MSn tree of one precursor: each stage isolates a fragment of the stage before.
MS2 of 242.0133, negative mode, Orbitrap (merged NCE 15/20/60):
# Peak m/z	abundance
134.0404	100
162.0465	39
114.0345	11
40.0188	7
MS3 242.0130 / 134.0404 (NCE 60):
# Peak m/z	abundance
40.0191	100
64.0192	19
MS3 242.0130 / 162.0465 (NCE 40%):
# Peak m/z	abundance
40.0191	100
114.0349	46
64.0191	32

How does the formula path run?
C9H6ClFN3O2-, minus CHClO2 gives C8H5FN3-
- Adduct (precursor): [M+Cl]-
- Formula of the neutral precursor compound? C9H6FN3O2
- Predicted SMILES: O=C(O)c1cn(-c2ccc(F)cc2)nn1
